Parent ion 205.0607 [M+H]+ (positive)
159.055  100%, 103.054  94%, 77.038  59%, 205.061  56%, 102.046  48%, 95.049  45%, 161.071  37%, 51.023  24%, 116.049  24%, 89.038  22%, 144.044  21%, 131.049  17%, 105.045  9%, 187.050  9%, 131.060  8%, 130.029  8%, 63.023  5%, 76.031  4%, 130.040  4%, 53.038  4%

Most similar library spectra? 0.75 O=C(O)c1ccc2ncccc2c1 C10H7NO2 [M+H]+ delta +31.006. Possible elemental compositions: C10H8N2O3 (-0.3 ppm), C8H10F2N2S (+0.7 ppm), C5H11F3N2OS (-4.9 ppm); 6 CHNOPSFCl formulas within 5 ppm. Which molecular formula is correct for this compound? C10H8N2O3. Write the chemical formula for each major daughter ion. 187.050 C10H7N2O2+; 161.071 C9H9N2O+; 159.055 C9H7N2O+; 144.044 C9H6NO+; 77.038 C6H5+. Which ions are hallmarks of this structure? 77.038 = phenyl. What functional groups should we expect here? carboxylic acid, benzene ring. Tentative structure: O=C(O)Cc1n[nH]c(=O)c2ccccc12. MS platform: Orbitrap ID-X, MSn scans merged into one pseudo-MS2. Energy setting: merged NCE 20/30/40/60.
